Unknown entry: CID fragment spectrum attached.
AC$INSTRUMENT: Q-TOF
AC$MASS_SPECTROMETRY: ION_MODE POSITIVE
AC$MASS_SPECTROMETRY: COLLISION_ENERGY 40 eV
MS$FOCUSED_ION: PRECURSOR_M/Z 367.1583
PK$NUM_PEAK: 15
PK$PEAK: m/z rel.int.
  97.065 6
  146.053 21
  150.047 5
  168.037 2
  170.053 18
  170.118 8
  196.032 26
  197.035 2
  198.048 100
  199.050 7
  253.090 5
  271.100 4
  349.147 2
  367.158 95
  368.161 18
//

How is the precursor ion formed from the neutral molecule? [M+H]+. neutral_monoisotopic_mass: 366.1503. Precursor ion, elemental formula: C17H21F2N4O3+. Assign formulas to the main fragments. 198.048 C8H6F2N3O+; 196.032 C8H4F2N3O+; 170.118 C9H16NO2+; 170.053 C7H6F2N3+; 97.065 C6H9O+. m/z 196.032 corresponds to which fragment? C8H4F2N3O+. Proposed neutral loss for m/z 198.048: C9H15NO2. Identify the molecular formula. C17H20F2N4O3. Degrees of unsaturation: 9. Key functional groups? amide, pyridine, morpholine. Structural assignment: CC1CN(C(=O)c2ccc3nnc(C(F)F)n3c2)CC2(CCOCC2)O1.
